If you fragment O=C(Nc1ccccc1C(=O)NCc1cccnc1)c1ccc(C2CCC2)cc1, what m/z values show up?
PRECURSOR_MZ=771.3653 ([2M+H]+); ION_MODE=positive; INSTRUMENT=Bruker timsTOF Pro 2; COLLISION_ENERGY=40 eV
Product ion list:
big peaks, above 30% of base peak: 109.076 278.119
mid-size peaks, 5-30%: 159.082 279.118 386.185
